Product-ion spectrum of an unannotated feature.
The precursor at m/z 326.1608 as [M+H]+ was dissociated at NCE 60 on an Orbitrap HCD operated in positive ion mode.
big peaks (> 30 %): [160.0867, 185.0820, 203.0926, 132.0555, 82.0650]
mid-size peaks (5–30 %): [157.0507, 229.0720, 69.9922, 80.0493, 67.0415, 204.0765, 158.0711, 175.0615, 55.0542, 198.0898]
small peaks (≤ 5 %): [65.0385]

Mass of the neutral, [M+H]+ basis: 326.1608 - 1.0073 = 325.1535 Da
Accurate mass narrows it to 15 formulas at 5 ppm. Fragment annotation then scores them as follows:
C13H24FNO7 -0.5 ppm, 38%
C17H19N5O2 -1.1 ppm, 100%
C12H20ClN9 +1.6 ppm, 68%
C9H21ClFN9O -2.0 ppm, 35%
C14H20FN5O3 -4.6 ppm, 73%
Note: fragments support C17H19N5O2 best. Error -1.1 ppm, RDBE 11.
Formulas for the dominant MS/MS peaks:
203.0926 C10H11N4O+, loss of C7H9NO
185.0820 C10H9N4+, loss of C7H11NO2
160.0867 C9H10N3+, loss of C8H10N2O2
132.0555 C7H6N3+, loss of C10H14N2O2
82.0650 C5H8N+, loss of C12H12N4O2
Bond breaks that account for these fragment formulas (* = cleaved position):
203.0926 *NC(=O)c1ccc2nc(C3CC3)cn2n1
160.0867 *c1ccc2nc(C3CC3)cn2n1
The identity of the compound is CC(C)(C)c1cc(NC(=O)c2ccc3nc(C4CC4)cn3n2)on1, formula C17H19N5O2.
